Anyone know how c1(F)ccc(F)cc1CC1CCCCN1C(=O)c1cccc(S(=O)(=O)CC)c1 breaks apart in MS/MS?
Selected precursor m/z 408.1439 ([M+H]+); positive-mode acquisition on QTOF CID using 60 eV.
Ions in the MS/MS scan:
**ABUNDANT (>30%)** 127.036 [C7H5F2+], 141.001, 168.997 [C7H5O3S+], 197.028 [C9H9O3S+]
**LESS ABUNDANT (5-30%)** 104.026, 113.006, 122.991, 133.046, 151.036 [C9H5F2+], 153.052 [C9H7F2+], 168.012, 169.033
